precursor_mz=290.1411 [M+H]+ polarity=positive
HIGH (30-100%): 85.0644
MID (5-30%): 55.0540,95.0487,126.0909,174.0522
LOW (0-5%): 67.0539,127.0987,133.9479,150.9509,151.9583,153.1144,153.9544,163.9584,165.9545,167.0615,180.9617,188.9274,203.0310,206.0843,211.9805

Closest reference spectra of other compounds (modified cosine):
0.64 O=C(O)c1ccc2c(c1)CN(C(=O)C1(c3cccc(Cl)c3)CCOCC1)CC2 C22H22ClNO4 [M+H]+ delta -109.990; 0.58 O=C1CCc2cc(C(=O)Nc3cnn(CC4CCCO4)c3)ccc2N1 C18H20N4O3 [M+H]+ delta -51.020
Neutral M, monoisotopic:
289.1348
Possible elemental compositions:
C14H16FN5O (-0.2 ppm), C16H20ClN3 (-2.6 ppm), C13H23NO4S (-3.3 ppm), C11H17F2N5O2 (-4.2 ppm), C9H16F5N5 (+4.3 ppm); 10 CHNOPSFCl formulas within 5 ppm
Give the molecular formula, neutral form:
C13H23NO4S
Resolved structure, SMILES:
COC1CC(N(C)C(=O)C2(S(C)(=O)=O)CCCC2)C1
Which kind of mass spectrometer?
Orbitrap ID-X
CE:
30% (normalized)
